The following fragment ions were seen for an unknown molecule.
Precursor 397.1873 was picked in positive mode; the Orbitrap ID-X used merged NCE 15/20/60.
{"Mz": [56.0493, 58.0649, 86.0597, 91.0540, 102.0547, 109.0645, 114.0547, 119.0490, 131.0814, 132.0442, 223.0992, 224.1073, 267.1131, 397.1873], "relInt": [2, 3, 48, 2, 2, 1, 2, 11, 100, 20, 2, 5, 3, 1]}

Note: [M+H]+ assumed; M = 397.1873 - 1.0073 = 396.1800 Da.
For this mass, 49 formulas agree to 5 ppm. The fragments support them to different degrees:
C21H24N4O4 +0.7 ppm, 100%
C14H24N10O2S -1.1 ppm, 97%
C18H25FN4O5 -2.2 ppm, 96%
C16H25ClN8O2 +2.8 ppm, 96%
C15H25N8O3P +3.3 ppm, 100%
Result: C21H24N4O4 (+0.7 ppm, RDBE 12). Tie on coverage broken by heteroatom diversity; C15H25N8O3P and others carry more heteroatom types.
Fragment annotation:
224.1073 C15H14NO+, loss of C6H11N3O3
132.0442 C8H6NO+, loss of C13H19N3O3
131.0814 C5H11N2O2+, loss of C16H14N2O2
119.0490 C8H7O+, loss of C13H18N4O3
86.0597 C4H8NO+, loss of C17H17N3O3
So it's Cc1ccc(C(=O)Nc2cccc(CNC(=O)N3CCOC(C(N)=O)C3)c2)cc1, which fits C21H24N4O4.
